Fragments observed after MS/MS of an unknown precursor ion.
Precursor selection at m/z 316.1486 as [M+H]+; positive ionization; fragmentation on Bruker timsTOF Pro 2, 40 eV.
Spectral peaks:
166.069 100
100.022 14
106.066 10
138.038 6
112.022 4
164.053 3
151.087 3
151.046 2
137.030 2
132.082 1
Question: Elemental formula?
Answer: C17H21N3OS
Question: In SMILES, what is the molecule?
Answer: Cc1csc(C2(NC(=O)CCc3ccncc3)CCCC2)n1
